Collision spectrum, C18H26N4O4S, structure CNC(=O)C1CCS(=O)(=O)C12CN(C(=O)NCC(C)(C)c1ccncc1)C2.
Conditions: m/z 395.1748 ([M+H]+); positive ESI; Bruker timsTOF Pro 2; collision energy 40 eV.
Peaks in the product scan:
Product m/z  RelativeIntensity (%)  Annotation
121.089  32  C8H11N+
122.061  32  C7H8NO+
122.097  60  C8H12N+
123.068  27
136.077  26  C8H10NO+
137.084  30
153.103  29  C8H13N2O+
154.111  30  C8H14N2O+
177.103  100  C10H13N2O+
202.053  22  C8H12NO3S+
219.080  39
245.059  83  C9H13N2O4S+
Ion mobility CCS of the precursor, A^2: 186.7
